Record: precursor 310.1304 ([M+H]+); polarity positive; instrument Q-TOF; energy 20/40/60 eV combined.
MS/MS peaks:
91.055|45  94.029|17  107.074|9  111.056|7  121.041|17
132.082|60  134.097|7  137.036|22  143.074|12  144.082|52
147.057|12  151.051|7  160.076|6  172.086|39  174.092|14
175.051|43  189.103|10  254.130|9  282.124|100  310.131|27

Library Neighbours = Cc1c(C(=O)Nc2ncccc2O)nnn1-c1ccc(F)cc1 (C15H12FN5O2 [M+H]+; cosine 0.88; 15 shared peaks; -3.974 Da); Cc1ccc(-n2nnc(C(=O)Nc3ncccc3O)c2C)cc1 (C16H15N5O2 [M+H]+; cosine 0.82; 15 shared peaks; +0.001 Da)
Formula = C16H15N5O2
Smiles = Cc1cccc(-n2nnc(C(=O)Nc3ncccc3O)c2C)c1
Name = N-(3-hydroxypyridin-2-yl)-5-methyl-1-(3-methylphenyl)-1H-1,2,3-triazole-4-carboxamide
